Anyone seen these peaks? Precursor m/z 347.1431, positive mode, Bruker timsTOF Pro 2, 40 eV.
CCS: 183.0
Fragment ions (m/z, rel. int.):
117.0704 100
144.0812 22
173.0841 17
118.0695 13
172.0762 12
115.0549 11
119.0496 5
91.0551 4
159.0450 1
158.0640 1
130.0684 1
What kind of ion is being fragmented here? [M+H]+. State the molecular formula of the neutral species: C18H22N2O3S. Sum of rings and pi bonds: 9. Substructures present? amide; benzene ring. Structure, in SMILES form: Cc1ccc(-c2nc(CS(=O)CC(=O)NC3CCCC3)co2)cc1.
